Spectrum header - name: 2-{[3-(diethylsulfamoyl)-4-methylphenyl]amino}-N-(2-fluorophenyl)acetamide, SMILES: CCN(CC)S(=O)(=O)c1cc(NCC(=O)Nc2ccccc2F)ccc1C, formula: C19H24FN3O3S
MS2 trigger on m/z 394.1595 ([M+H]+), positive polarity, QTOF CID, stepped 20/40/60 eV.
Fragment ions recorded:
255.117 [100.0] / 118.066 [17.0] / 119.073 [13.1] / 120.081 [9.6] / 182.028 [9.0] / 257.113 [8.7] / 394.159 [8.5] / 91.054 [7.4] / 229.114 [5.5] / 134.061 [5.2] / 201.096 [5.0] / 74.097 [4.7] / 72.081 [3.1] / 117.058 [3.0] / 90.046 [2.6] / 89.038 [2.0]
